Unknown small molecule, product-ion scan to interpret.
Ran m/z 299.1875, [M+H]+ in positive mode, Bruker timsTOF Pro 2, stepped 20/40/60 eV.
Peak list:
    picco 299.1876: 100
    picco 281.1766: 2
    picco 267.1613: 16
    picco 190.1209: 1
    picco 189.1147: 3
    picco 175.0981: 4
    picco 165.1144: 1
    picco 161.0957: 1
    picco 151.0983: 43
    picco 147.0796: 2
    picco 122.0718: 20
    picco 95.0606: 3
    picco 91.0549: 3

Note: [M+H]+ assumed; M = 299.1875 - 1.0073 = 298.1802 Da.
Within 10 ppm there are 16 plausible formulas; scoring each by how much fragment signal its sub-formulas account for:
C14H23FN4O2 -0.9 ppm, 96%
C15H27N2O2P -2.7 ppm, 100%
C17H22N4O +2.9 ppm, 100%
C16H27ClN2O -3.2 ppm, 95%
Parsimony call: C17H22N4O (+2.9 ppm, RDBE 9) beats C15H27N2O2P, which covers the fragments equally but needs more heteroatom kinds.
Key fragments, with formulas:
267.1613 C16H19N4+, loss of CH4O
175.0981 C9H11N4+, loss of C8H12O
151.0983 C7H11N4+, loss of C10H12O
122.0718 C6H8N3+, loss of C11H15NO
91.0549 C7H7+, loss of C10H16N4O
Final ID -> CN(C)c1nccc(N2CCC(CO)(c3ccccc3)C2)n1 | C17H22N4O
